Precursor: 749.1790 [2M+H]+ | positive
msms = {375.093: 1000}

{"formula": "C17H15FN4O3S", "instrument": "Bruker timsTOF Pro 2", "collision_energy": "20 eV", "ccs": "253.2"}
